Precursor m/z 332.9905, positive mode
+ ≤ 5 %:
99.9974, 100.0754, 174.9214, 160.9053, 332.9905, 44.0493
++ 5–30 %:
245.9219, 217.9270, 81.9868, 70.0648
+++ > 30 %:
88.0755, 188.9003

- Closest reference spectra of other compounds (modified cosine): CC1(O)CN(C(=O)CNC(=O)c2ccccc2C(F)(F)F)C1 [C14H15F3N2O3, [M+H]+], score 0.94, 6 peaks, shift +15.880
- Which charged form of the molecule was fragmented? [M+H]+
- Which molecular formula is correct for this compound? C11H13BrN2O3S
- Assigned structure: O=C(NCC(=O)N1CCOCC1)c1csc(Br)c1
- MS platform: Orbitrap ID-X
- Which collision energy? NCE 15/20/60 merged
